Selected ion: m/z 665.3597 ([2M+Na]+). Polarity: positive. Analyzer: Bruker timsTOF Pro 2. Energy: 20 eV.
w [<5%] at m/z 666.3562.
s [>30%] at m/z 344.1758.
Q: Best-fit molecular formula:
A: C17H24FN3O2
